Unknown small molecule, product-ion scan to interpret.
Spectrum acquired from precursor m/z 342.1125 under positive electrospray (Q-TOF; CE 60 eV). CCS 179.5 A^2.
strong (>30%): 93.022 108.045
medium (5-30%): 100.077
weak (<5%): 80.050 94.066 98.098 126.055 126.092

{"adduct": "[M+H]+", "formula": "C14H19N3O5S", "smiles": "COc1cccc(C(=O)N2CC(S(=O)(=O)N3CCOCC3)C2)n1"}
